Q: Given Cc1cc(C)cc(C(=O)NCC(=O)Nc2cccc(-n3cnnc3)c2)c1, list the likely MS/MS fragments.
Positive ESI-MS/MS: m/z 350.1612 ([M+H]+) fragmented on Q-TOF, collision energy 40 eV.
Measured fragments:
77.0391 3
79.0547 4
103.0544 3
105.0703 44
133.0654 100
161.0824 8
173.0825 6
187.0615 3
